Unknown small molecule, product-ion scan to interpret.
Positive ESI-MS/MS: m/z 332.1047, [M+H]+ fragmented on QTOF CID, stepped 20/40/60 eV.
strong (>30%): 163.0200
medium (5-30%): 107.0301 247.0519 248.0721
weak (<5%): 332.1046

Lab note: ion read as [M+H]+, so M = 332.1047 - 1.0073 = 331.0974 Da.
Elemental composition C16H14FN3O4 (+1.8 ppm, RDBE 11), picked from 70 formulas within 10 ppm.
Product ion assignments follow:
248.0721 C13H11FNO3+, loss of C3H4N2O
163.0200 C9H4FO2+, loss of C7H11N3O2
107.0301 C7H4F+, loss of C9H11N3O4
For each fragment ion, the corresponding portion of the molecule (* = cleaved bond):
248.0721 *C1COCCN1C(=O)c1cc2cc(F)ccc2o1
163.0200 *C(=O)c1cc2cc(F)ccc2o1
Taken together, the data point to 4-(5-fluoro-1-benzofuran-2-carbonyl)-3-(5-methyl-1,3,4-oxadiazol-2-yl)morpholine (C16H14FN3O4; Cc1nnc(C2COCCN2C(=O)c2cc3cc(F)ccc3o2)o1).
